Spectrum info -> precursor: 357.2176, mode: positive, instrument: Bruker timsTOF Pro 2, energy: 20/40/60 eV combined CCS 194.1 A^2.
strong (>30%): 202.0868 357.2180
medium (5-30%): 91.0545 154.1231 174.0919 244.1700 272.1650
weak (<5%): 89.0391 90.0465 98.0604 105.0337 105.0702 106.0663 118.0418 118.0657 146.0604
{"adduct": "[M+H]+", "candidate_formulas": "C21H28N2O3 (+0.9 ppm), C15H34Cl2N4O (-1.8 ppm), C21H31ClF2 (+5.9 ppm); 41 CHNOPSFCl formulas within 10 ppm", "formula": "C21H28N2O3", "fragments": "272.1650 C17H22NO2+; 244.1700 C16H22NO+; 202.0868 C12H12NO2+; 174.0919 C11H12NO+; 154.1231 C9H16NO+; 118.0418 C8H6O+; 98.0604 C5H8NO+; 91.0545 C7H7+", "smiles": "CC1N(C(=O)c2ccc(CN3CCCC3=O)cc2)CCC12CCOCC2"}
